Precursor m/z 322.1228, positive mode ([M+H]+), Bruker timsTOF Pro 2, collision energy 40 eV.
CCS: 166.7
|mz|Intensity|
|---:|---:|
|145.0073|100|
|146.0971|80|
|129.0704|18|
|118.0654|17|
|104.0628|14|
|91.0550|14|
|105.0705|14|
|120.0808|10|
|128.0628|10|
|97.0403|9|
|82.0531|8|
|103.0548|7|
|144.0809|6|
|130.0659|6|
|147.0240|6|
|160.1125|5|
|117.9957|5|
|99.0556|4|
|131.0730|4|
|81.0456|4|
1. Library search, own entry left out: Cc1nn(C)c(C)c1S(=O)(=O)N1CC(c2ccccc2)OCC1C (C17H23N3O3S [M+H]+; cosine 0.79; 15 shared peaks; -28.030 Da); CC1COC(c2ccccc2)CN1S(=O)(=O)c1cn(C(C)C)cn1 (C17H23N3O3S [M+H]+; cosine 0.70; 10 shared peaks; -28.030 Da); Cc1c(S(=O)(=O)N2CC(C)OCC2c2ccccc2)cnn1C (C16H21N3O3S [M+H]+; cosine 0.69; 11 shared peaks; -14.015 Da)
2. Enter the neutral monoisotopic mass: 321.1147
3. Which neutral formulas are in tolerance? C11H22ClF2NO5 (+0.2 ppm), C10H14F3N7O2 (-1.8 ppm), C15H19N3O3S (+2.5 ppm), C11H23F3NO2PS (+5.0 ppm), C7H15F4N7O3 (-5.4 ppm); 52 CHNOPSFCl formulas within 10 ppm
4. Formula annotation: C15H19N3O3S
5. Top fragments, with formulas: 146.0971 C10H12N+; 145.0073 C4H5N2O2S+; 129.0704 C10H9+; 118.0654 C8H8N+; 104.0628 C8H8+
6. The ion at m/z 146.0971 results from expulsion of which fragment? C5H8N2O3S
7. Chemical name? 5-methyl-4-[(1-methyl-1H-pyrazol-4-yl)sulfonyl]-2-phenylmorpholine
8. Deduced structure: CC1COC(c2ccccc2)CN1S(=O)(=O)c1cnn(C)c1
